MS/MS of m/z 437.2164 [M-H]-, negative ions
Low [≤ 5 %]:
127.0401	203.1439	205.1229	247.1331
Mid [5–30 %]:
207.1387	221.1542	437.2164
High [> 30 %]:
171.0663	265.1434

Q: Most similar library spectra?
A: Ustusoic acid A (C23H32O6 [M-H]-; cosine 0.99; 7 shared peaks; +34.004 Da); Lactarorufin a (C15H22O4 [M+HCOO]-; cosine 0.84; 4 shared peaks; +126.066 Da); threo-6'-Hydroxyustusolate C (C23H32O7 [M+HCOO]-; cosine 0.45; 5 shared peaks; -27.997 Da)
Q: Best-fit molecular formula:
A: C23H34O8
Q: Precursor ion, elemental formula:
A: C23H33O8-
Q: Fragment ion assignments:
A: 265.1434 C15H21O4-; 221.1542 C14H21O2-; 171.0663 C8H11O4-
Q: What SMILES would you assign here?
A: C(C=CC(O)C(C)O)=CC(=O)OC1C=C(C(=O)O)C(O)(CO)C2(C)CCCC(C)(C)C12
Q: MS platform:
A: Orbitrap ID-X
Q: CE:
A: NCE 20%
